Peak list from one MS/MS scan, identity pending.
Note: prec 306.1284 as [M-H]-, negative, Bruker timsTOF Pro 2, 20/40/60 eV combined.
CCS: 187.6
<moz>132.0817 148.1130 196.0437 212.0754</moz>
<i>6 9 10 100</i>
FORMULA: C15H21N3O2S
GROUPS: sulfonamide, benzene ring, pyrazole
SMILES: CC(NS(=O)(=O)c1ccc(C(C)(C)C)cc1)c1cc[nH]n1
NAME: 4-tert-butyl-N-[1-(1H-pyrazol-3-yl)ethyl]benzene-1-sulfonamide
